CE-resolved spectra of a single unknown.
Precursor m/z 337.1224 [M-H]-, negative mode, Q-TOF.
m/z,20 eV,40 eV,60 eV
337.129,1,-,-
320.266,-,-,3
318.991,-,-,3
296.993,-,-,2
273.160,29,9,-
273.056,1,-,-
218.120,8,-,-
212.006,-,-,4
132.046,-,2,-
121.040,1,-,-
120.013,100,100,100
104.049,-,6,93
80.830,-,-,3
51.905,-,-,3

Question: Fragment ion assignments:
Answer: 120.013 C3H6NO2S-, 104.049 C7H6N-
Question: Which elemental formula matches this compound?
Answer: C16H22N2O4S
Question: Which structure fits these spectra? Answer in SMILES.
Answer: C=CCNS(=O)(=O)Cc1ccc(NC(=O)C2CCOCC2)cc1
